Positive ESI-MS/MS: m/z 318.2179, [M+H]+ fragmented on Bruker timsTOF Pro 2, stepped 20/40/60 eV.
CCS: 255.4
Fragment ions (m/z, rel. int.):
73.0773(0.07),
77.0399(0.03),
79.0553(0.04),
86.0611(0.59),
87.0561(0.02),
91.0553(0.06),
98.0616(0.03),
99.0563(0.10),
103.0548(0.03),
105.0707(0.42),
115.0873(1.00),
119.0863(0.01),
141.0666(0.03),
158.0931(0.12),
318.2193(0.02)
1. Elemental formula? C18H27N3O2
2. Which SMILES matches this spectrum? CCC(NC(=O)N1CCNC(=O)CC1)C(C)(C)c1ccccc1
